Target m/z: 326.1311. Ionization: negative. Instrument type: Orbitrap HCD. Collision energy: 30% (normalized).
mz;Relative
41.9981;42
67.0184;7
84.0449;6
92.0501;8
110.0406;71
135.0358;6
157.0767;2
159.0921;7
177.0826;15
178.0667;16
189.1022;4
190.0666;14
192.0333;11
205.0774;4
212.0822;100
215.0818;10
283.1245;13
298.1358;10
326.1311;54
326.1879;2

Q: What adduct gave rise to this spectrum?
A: [M-H]-
Q: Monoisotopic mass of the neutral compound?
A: 327.1383
Q: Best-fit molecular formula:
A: C18H18FN3O2
Q: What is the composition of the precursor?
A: C18H17FN3O2-
Q: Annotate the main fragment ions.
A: 212.0822 C12H10N3O-; 110.0406 C6H5FN-; 41.9981 CNO-
Q: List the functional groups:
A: lactam; urea; benzene ring; aryl fluoride
Q: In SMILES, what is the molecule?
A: O=C(Nc1cccc(F)c1)NC1CCCN(c2ccccc2)C1=O
